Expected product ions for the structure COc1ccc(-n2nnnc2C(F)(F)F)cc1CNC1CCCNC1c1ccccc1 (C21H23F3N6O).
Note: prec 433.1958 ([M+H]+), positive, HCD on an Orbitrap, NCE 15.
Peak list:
peak_mz = [160.1121,229.0587,177.1388,433.1955,84.0808,189.1388]
h = [1.000,0.340,0.108,0.089,0.054,0.037]
annotation = ["C11H14N+","","C11H17N2+","C21H24F3N6O+","C5H10N+","C12H17N2+"]
